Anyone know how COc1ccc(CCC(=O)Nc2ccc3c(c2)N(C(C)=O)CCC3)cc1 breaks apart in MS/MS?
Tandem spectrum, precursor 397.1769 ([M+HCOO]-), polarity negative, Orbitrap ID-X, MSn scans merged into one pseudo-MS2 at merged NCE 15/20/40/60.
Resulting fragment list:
strong (>30%): 351.171 147.093 119.050 309.160
medium (5-30%): 189.103 44.998 161.108 229.098 41.003 41.998 161.061
weak (<5%): 145.077
